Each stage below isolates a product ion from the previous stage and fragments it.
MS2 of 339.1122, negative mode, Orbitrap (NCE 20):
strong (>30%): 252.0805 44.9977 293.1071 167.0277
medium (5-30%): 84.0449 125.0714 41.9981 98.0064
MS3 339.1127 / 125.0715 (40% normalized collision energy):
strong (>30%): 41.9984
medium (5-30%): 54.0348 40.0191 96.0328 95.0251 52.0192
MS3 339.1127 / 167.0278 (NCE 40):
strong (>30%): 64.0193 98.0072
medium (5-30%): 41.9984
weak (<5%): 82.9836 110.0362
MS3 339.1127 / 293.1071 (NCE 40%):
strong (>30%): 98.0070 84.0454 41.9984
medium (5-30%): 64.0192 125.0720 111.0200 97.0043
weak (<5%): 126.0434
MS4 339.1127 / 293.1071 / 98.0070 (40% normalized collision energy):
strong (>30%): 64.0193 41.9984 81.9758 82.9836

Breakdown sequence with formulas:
C14H19N4O4S-, minus C8H10N2O3S gives C6H9N2O-
C14H19N4O4S-, minus C7H12N2O3 gives C7H7N2OS-
C14H19N4O4S-, minus CH2O2 gives C13H17N4O2S-, minus C9H13N3O2 gives C4H4NS-
1. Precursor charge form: [M+HCOO]-
2. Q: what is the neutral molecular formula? C13H18N4O2S
3. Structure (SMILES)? CCc1onc(C)c1NC(=O)NC(C)c1ncc(C)s1
